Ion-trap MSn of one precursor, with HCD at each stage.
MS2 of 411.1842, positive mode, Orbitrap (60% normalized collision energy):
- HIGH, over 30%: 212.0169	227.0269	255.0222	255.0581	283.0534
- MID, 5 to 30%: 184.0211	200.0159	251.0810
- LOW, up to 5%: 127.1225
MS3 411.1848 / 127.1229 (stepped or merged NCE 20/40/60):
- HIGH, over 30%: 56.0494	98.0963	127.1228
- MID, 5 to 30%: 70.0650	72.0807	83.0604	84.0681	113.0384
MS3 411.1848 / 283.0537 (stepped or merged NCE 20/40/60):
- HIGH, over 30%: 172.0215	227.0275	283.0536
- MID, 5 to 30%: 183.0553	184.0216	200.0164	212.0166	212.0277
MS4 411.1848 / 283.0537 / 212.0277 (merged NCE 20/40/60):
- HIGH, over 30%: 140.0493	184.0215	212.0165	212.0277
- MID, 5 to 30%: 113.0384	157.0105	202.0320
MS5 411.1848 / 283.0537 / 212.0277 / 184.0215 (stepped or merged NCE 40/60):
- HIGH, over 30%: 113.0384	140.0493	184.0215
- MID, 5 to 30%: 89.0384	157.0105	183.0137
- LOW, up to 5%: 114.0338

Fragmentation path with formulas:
C22H27N4O2S+, minus C15H12N2O2S gives C7H15N2+
C22H27N4O2S+, minus C7H16N2 gives C15H11N2O2S+
{"adduct": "[M+H]+", "formula": "C22H26N4O2S", "smiles": "CCCN1CCN(C(=O)c2ccc3c(c2)Sc2ncccc2C(=O)N3CC)CC1"}
